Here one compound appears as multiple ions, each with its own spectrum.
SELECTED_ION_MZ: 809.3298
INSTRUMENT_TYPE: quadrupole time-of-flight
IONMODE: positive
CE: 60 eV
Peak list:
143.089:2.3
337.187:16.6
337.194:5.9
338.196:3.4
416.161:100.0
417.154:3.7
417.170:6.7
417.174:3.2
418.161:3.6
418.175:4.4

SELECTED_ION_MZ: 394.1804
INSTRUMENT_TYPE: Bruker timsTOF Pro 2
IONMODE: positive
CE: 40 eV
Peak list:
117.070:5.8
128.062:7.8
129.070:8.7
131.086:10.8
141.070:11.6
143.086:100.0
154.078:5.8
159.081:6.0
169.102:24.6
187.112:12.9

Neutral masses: 393.1703 from 809.3298 as [2M+Na]+, 393.1731 from 394.1804 as [M+H]+.
Formula	C19H27N3O4S
Fragments	from the [2M+Na]+ precursor, 416.161 C19H27N3NaO4S+
Smiles	NS(=O)(=O)N1CCC(C(=O)NC2c3ccccc3CC23CCOCC3)CC1
Name	N-{1,3-dihydrospiro[indene-2,4'-oxan]-3-yl}-1-sulfamoylpiperidine-4-carboxamide
